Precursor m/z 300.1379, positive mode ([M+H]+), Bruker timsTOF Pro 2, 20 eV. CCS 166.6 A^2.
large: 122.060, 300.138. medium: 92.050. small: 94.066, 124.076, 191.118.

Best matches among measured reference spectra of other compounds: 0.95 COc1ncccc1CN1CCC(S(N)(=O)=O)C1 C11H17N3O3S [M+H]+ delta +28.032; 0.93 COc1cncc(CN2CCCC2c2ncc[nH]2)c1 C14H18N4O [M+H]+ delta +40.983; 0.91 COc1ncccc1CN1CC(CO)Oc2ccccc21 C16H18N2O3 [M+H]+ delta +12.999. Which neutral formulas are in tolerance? C13H21N3O3S (+0.9 ppm), C21H17NO (-1.3 ppm), C9H21N3O8 (-7.5 ppm); 32 CHNOPSFCl formulas within 10 ppm. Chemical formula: C13H21N3O3S. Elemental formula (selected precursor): C13H22N3O3S+. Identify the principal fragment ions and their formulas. 191.118 C11H15N2O+, 122.060 C7H8NO+, 92.050 C6H6N+. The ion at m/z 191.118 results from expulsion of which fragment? C2H7NO2S. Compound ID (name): N-ethyl-1-[(2-methoxypyridin-3-yl)methyl]pyrrolidine-3-sulfonamide. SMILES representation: CCNS(=O)(=O)C1CCN(Cc2cccnc2OC)C1.
